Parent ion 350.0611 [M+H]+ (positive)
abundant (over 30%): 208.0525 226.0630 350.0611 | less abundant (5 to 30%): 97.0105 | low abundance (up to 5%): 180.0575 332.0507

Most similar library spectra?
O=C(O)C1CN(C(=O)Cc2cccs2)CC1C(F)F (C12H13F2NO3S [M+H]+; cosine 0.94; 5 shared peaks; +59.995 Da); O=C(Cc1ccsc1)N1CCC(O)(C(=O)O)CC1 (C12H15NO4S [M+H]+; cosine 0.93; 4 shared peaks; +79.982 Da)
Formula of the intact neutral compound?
C17H16ClNO3S
Functional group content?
carboxylic acid, amide, benzene ring, pyrrolidine, thiophene, aryl chloride
Structure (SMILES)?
O=C(O)C1CN(C(=O)Cc2ccsc2)CC1c1ccc(Cl)cc1
Instrument:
Orbitrap ID-X
Energy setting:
20% (normalized)
